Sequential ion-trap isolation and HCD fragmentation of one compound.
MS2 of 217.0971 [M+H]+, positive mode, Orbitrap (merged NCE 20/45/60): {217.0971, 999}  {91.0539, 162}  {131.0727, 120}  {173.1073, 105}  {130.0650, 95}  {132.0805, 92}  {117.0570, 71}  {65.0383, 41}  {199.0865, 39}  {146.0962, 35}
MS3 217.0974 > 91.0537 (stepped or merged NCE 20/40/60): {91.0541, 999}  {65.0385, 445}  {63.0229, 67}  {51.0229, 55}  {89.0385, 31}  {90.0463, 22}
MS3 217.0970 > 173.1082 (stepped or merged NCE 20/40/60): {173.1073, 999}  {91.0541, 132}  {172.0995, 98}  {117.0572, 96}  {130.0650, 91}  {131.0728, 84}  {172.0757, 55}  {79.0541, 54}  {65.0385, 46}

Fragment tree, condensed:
C12H13N2O2+ -(C5H6N2O2)-> C7H7+
C12H13N2O2+ -(CO2)-> C11H13N2+
formula	C12H12N2O2
smiles	Cc1ccc(-n2ncc(C(=O)O)c2C)cc1
